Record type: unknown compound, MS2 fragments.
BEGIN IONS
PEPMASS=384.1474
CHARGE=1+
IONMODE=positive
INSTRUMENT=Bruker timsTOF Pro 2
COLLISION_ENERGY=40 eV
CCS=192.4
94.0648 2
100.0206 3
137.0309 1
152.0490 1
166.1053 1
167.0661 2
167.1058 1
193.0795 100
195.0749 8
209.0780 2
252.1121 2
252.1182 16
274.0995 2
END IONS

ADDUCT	[M+Na]+
FORMULA	C17H23N5O2S
SMILES	C1CN(C(C)c2nc(C3CC3)no2)CC1(NC(C)=O)c1nc(C)cs1
